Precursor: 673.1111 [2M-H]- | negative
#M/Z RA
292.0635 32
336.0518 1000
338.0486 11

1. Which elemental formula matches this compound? C13H14F3NO4S
2. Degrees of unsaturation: 6
3. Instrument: Bruker timsTOF Pro 2
4. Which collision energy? 20 eV
5. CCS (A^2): 232.7
